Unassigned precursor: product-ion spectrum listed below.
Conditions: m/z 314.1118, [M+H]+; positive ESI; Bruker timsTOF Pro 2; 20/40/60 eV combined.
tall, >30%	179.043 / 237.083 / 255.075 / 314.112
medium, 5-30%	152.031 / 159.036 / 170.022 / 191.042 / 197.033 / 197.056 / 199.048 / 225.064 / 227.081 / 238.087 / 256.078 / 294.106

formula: C14H14F3N3O2
smiles: CNC(=O)C1CN(c2ccc(C(F)(F)F)c(C#N)c2)CCO1
